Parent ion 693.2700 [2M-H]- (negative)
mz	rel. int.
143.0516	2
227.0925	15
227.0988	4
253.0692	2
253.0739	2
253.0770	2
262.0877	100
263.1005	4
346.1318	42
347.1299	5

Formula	C19H17N5O2
Rdbe	14
Smiles	CC1=C(C(=O)Nc2ccccc2)C(c2cccc(O)c2)n2ncnc2N1
Name	7-(3-hydroxyphenyl)-5-methyl-N-phenyl-4H,7H-[1,2,4]triazolo[1,5-a]pyrimidine-6-carboxamide
Instrument	Bruker timsTOF Pro 2
Collision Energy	40 eV
Ccs	251.2
